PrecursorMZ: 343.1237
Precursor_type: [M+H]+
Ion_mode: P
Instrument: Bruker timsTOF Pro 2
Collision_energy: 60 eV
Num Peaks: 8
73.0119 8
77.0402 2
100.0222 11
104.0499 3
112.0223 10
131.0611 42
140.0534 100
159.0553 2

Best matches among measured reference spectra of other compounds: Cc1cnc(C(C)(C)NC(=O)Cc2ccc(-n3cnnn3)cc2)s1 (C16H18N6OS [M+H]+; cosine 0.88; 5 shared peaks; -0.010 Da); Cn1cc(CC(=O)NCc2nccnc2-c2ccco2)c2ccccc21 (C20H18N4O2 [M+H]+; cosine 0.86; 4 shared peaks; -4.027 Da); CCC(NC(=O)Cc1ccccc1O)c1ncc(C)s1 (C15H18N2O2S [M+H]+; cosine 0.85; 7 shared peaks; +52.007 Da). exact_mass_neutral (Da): 342.1150. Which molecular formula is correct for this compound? C17H18N4O2S. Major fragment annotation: 140.0534 C7H10NS+; 131.0611 C8H7N2+; 100.0222 C4H6NS+. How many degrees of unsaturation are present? 11. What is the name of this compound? N-[2-(4-methyl-1,3-thiazol-2-yl)propan-2-yl]-2-(2-oxo-1,2-dihydroquinoxalin-1-yl)acetamide. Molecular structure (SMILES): Cc1csc(C(C)(C)NC(=O)Cn2c(=O)cnc3ccccc32)n1.
